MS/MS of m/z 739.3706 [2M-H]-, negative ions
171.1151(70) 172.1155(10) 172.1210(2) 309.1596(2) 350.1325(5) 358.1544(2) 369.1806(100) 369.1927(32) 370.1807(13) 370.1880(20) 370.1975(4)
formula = C21H26N2O4
fragments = 369.1806 C21H25N2O4-, 171.1151 C8H15N2O2-
smiles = C(=O)(O)CN(C)C1CCN(C(=O)Cc2cccc3ccc(OC)cc23)CC1
instrument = Bruker timsTOF Pro 2
collision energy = 40 eV
ccs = 264.4
